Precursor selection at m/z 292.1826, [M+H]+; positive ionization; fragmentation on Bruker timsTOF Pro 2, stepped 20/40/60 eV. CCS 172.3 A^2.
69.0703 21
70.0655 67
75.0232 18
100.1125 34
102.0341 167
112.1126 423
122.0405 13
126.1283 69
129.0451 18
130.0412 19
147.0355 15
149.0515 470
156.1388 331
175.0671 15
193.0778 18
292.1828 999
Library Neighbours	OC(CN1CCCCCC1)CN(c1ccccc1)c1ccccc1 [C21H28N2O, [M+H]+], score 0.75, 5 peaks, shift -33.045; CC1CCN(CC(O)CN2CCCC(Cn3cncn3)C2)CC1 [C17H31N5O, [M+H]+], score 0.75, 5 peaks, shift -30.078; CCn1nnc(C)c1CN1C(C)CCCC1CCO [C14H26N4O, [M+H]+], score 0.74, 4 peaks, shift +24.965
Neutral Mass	291.1747
Formula	C16H22FN3O
Precursor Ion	C16H23FN3O+
Fragments	156.1388 C9H18NO+, 149.0515 C8H6FN2+, 112.1126 C7H14N+
Smiles	CC1CCN(CC(O)CNc2ccc(C#N)cc2F)CC1
Name	3-fluoro-4-{[2-hydroxy-3-(4-methylpiperidin-1-yl)propyl]amino}benzonitrile
